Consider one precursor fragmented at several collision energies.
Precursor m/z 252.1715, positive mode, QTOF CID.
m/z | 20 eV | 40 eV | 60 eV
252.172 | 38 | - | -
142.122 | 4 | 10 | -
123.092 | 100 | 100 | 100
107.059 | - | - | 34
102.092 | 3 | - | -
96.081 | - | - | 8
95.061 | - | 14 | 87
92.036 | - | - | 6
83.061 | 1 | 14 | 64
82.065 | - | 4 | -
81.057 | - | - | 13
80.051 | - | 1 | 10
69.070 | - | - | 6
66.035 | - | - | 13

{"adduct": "[M+H]+", "fragments": "142.122 C8H16NO+; 123.092 C7H11N2+; 107.059 C6H7N2+; 83.061 C4H7N2+; 81.057 C5H7N+; 66.035 C4H4N+", "formula": "C13H21N3O2", "smiles": "CCC1(O)CN(C(=O)C(C)(C)c2cnn(C)c2)C1", "name": "1-(3-ethyl-3-hydroxyazetidin-1-yl)-2-methyl-2-(1-methyl-1H-pyrazol-4-yl)propan-1-one"}
